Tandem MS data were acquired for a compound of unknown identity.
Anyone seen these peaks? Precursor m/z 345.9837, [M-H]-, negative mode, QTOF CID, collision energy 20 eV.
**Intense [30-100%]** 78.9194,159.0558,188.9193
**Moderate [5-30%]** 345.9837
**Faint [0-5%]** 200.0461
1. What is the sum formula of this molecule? C14H10BrN3O3
2. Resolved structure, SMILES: CC(=O)Nc1ccccc1-c1noc(-c2coc(Br)c2)n1
